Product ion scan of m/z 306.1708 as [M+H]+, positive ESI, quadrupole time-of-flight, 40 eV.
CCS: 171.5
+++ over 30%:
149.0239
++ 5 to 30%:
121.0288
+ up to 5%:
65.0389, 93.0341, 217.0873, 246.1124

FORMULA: C17H23NO4
FRAGMENTS: 149.0239 C8H5O3+; 121.0288 C7H5O2+
SMILES: CCCOC1CCCN(C(=O)c2cccc(C(=O)O)c2)CC1
